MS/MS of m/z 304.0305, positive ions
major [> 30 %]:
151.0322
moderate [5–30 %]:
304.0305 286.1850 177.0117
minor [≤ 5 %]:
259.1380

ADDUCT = [M+H]+
FORMULA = C14H10ClN3OS
PRECURSOR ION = C14H11ClN3OS+
SMILES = O=C(Nc1nc2ccccc2s1)Nc1ccccc1Cl
INSTRUMENT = Orbitrap ID-X
COLLISION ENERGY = NCE 20
